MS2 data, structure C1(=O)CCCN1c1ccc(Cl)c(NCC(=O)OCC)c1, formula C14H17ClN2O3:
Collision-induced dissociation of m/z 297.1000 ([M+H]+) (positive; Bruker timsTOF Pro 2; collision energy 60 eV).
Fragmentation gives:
77.038 (11, C6H5+), 92.050 (10, C6H6N+), 104.049 (20), 105.057 (10), 110.998 (11), 119.073 (19), 132.071 (15), 133.076 (24), 140.026 (100), 145.079 (11), 146.049 (11), 146.087 (15), 153.020 (10), 154.008 (11, C7H5ClNO+), 169.079 (13), 189.104 (14)
